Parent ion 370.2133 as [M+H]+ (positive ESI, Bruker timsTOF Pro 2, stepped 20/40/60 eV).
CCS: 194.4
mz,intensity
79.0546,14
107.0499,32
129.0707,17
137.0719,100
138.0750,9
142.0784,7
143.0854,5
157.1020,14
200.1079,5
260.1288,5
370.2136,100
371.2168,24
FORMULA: C21H27N3O3
SMILES: Cc1nn(C)c(C)c1C(=O)N1CCC(C(CC(=O)O)c2ccccc2)CC1
